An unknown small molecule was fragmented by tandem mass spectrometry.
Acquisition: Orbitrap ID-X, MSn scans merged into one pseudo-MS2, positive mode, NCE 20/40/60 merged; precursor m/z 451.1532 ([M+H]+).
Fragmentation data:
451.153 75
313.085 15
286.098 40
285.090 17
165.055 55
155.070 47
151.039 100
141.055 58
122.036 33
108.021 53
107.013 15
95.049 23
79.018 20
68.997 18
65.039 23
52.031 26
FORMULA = C24H23ClN4O3
SMILES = COc1cc(OC)cc(C(=O)Nc2ccc(Cl)c(-c3nc4ccc(N(C)C)cc4[nH]3)c2)c1
NAME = HhAntag
